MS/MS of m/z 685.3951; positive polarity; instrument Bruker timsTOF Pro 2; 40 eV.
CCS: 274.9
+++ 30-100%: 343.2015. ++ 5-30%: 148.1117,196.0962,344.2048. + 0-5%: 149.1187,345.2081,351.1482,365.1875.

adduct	[2M+H]+
neutral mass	342.1943
precursor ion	C40H53N4O6+
fragments	343.2015 C20H27N2O3+, 196.0962 C10H14NO3+, 148.1117 C10H14N+
formula	C20H26N2O3
smiles	Cc1cc(C)c(N2CC(C(=O)N3CC4(CCOC4)C3)CC2=O)c(C)c1
name	4-{6-oxa-2-azaspiro[3.4]octane-2-carbonyl}-1-(2,4,6-trimethylphenyl)pyrrolidin-2-one
